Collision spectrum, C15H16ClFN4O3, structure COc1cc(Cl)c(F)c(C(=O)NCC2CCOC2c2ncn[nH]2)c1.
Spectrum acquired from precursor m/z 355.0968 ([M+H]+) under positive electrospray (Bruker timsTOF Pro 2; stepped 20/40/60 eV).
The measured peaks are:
m/z 83.049 I 110 C5H7O+
m/z 95.030 I 212 C6H4F+
m/z 96.037 I 111 C6H5F+
m/z 122.072 I 815
m/z 124.088 I 117
m/z 134.072 I 174
m/z 140.083 I 703
m/z 152.083 I 509
m/z 159.001 I 215 C7H5ClFO+
m/z 186.996 I 998 C8H5ClFO2+
m/z 355.098 I 999 C15H17ClFN4O3+
